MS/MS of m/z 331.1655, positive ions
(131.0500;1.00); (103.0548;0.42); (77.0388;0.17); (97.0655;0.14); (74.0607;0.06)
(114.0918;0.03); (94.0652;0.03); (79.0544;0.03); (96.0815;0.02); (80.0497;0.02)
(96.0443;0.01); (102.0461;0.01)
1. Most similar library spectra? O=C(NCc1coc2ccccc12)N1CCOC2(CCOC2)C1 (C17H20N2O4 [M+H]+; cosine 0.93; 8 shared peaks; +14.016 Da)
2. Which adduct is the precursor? [M+H]+
3. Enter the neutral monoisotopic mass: 330.1580
4. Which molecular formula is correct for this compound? C18H22N2O4
5. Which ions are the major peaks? 131.0500 C9H7O+; 103.0548 C8H7+; 97.0655 C6H9O+; 77.0388 C6H5+; 74.0607 C3H8NO+
6. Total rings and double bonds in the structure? 9
7. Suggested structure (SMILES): C12(CCCOC1)CN(C(=O)NCc1coc3ccccc13)CCO2
8. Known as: N-[(1-benzofuran-3-yl)methyl]-1,8-dioxa-4-azaspiro[5.5]undecane-4-carboxamide
9. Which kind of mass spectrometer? Bruker timsTOF Pro 2
10. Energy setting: 60 eV
11. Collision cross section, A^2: 172.7
